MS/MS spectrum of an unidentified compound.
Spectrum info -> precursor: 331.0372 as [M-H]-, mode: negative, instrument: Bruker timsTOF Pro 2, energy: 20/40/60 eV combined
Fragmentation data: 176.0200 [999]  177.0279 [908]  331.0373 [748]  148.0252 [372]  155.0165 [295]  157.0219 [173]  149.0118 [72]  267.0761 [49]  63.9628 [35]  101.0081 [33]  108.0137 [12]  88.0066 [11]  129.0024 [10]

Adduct [M-H]- -> M = 331.0372 + 1.0073 = 332.0445 Da
10 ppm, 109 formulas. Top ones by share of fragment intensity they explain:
C9H17ClN2O7S -0.1 ppm, 100%
C13H11F3N2O3S +0.7 ppm, 100%
C14H15F2O3PS -0.8 ppm, 98%
C11H8N8O3S +1.4 ppm, 100%
C10H12F4N2O4S -2.8 ppm, 100%
Equally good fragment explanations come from C13H11F3N2O3S and C11H8N8O3S. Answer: C13H11F3N2O3S, with +0.7 ppm error and RDBE 8.
Diagnostic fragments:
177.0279 C6H4F3N2O-, loss of C7H6O2S
157.0219 C6H3F2N2O-, loss of C7H7FO2S
155.0165 C7H7O2S-, loss of C6H3F3N2O
63.9628 O2S-, loss of C13H10F3N2O
Taken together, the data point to O=c1[nH]cc(C(F)(F)F)cc1NS(=O)(=O)Cc1ccccc1 (C13H11F3N2O3S).
